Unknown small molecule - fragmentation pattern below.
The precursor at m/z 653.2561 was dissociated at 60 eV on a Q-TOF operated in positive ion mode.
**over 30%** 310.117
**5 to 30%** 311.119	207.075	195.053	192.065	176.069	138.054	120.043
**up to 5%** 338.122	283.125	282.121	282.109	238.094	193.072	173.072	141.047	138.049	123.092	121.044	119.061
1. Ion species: [2M+Na]+
2. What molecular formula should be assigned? C15H17N5O3
3. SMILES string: CC(C(=O)N1CCC(C(=O)O)C1)n1nnc(-c2ccccc2)n1
